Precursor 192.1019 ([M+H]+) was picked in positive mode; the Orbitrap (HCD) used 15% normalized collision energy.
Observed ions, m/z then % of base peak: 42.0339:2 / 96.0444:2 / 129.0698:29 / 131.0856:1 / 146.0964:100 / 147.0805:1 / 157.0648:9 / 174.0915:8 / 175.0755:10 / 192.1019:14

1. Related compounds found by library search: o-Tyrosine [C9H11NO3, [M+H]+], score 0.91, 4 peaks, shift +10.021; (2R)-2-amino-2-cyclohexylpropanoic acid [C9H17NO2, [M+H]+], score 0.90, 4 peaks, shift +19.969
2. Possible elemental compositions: C11H13NO2 (0.0 ppm), C6H14ClN5 (+4.5 ppm)
3. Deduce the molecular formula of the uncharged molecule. C11H13NO2
4. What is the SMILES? NC1(C(=O)O)CC(c2ccccc2)C1
